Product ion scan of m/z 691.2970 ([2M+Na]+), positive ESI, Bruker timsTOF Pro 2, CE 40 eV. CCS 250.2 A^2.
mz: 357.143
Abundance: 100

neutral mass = 334.1542
formula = C18H18N6O
precursor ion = C36H36N12NaO2+
fragments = 357.143 C18H18N6NaO+
